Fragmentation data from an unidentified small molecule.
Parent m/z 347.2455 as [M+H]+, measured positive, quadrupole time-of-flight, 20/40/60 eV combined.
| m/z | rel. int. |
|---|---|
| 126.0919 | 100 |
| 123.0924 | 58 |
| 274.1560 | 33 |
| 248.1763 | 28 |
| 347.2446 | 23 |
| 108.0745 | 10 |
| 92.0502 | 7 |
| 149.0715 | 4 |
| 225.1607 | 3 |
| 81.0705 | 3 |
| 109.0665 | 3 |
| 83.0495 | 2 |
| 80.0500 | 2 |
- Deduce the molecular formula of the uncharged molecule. C19H30N4O2
- Canonical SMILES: Cc1ccc(N(C)C(=O)CC2CCCN(C(=O)NCC(C)C)C2)nc1
